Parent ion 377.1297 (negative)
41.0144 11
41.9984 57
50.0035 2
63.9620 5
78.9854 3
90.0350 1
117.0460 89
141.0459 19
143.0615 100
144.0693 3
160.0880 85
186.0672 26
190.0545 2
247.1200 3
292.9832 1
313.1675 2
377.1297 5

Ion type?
[M-H]-
Which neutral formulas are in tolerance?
C17H19F5N2O2 (+0.8 ppm), C17H22N4O4S (+2.1 ppm), C16H24ClFN2O5 (+3.2 ppm); 66 CHNOPSFCl formulas within 5 ppm
Formula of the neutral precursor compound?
C17H22N4O4S
Major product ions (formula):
160.0880 C9H10N3-, 143.0615 C9H7N2-, 117.0460 C7H5N2-
Do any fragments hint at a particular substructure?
41.9984 = cyanate
Present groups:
sulfone; urea; benzene ring; morpholine; imidazole
What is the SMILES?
CC(NC(=O)N1CCOC2(CCS(=O)(=O)C2)C1)c1nc2ccccc2[nH]1
Which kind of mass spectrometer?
Orbitrap ID-X, MSn scans merged into one pseudo-MS2
Energy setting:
NCE 20/30/40/60 merged
